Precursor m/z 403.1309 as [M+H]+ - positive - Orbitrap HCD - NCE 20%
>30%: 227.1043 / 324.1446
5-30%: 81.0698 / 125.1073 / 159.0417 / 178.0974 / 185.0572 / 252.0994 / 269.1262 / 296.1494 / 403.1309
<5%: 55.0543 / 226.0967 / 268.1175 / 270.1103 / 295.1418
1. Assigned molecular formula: C18H21F3N2O3S
2. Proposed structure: CC(c1nc(C2(c3cccc(C(F)(F)F)c3)CCCCC2)no1)S(C)(=O)=O
3. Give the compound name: 5-(1-methanesulfonylethyl)-3-{1-[3-(trifluoromethyl)phenyl]cyclohexyl}-1,2,4-oxadiazole
